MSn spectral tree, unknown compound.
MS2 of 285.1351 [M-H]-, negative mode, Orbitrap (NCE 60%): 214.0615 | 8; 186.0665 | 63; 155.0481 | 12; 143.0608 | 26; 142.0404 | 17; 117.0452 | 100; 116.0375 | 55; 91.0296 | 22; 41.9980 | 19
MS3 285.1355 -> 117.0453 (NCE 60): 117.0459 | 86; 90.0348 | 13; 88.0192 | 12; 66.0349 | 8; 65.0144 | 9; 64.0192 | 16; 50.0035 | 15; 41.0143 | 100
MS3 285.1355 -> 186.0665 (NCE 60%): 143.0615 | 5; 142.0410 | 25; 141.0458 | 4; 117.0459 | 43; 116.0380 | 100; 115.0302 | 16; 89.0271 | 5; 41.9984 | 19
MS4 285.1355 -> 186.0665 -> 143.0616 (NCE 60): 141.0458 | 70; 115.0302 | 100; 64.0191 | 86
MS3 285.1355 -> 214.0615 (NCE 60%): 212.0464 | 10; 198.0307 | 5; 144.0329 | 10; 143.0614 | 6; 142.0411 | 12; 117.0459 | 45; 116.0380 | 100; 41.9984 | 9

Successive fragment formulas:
C15H17N4O2- -(C8H12N2O2)-> C7H5N2-
C15H17N4O2- -(C5H9NO)-> C10H8N3O- -(CHNO)-> C9H7N2-
C15H17N4O2- -(C4H9N)-> C11H8N3O2-
Write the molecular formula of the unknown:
C15H18N4O2
Write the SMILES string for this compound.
CC(NC(=O)c1ccc2cn[nH]c2c1)C(=O)N1CCCC1
